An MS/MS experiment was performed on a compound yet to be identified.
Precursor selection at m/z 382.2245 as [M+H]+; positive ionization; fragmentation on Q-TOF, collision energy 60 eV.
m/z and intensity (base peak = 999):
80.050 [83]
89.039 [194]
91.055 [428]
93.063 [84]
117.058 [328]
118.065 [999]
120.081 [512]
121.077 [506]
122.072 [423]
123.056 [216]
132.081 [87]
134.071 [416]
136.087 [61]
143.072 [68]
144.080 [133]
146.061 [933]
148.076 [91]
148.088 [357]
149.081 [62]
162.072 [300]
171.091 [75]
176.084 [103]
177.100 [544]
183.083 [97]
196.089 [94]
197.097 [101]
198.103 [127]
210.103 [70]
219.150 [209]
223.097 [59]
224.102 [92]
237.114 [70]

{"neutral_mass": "381.2165", "precursor_ion": "C21H28N5O2+", "formula": "C21H27N5O2", "rdbe": "11", "smiles": "Cc1ccc(NCc2cc(-c3cnn(C)c3C)no2)cc1C(=O)N(C)C(C)C"}
